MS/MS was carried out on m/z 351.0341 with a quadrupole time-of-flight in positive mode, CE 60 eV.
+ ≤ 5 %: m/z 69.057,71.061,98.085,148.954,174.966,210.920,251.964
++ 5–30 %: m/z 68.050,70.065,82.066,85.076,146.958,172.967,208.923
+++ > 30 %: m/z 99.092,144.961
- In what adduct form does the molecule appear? [M+H]+
- Composition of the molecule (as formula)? C13H16Cl2N2O3S
- Structure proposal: CC(=O)N1CCCN(S(=O)(=O)c2cc(Cl)cc(Cl)c2)CC1
- Which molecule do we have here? 1-[4-(3,5-dichlorobenzenesulfonyl)-1,4-diazepan-1-yl]ethan-1-one
